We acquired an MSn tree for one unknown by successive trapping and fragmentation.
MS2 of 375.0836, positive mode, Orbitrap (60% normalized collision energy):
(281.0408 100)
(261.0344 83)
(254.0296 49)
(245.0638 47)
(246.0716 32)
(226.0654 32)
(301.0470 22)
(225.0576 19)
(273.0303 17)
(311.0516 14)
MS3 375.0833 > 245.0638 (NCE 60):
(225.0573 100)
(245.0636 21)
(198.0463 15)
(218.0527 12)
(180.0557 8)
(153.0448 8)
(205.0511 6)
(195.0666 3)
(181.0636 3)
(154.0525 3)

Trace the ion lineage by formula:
C15H15ClF3N4O2+ -(C3H8ClFO2)-> C12H7F2N4+
1. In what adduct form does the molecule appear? [M+H]+
2. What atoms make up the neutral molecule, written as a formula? C15H14ClF3N4O2
3. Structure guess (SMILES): Cc1[nH]c2c(N3CCOC(CO)C3)c(C#N)c(C(F)(F)F)nc2c1Cl
